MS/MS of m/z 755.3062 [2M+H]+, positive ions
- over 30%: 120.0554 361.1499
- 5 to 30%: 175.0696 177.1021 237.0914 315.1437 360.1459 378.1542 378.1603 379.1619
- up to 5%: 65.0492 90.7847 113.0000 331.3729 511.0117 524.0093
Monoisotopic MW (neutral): 377.1488. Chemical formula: C20H19N5O3. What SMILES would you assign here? O=C(CCc1nc(-c2ccccn2)no1)Nc1ccc2c(c1)CCCC(=O)N2. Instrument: Bruker timsTOF Pro 2. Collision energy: 60 eV. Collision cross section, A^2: 267.9.
